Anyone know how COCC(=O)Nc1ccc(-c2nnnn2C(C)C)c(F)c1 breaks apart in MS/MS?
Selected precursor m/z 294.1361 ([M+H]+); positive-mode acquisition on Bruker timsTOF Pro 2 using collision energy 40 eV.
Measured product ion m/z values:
large	136.0441, 137.0522, 149.0518, 192.0693 [C8H7FN5+], 209.0729
medium	123.0484 [C7H6FN+], 138.0360 [C7H5FNO+], 144.0553, 151.0437, 164.0626, 224.0832, 252.0894 [C10H11FN5O2+]
small	117.0453, 122.0421 [C7H5FN+], 129.0452, 152.0635, 154.0672 [C8H9FNO+], 167.0760, 180.0696 [C7H7FN5+], 181.0770
Ion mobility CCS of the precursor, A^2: 170.0
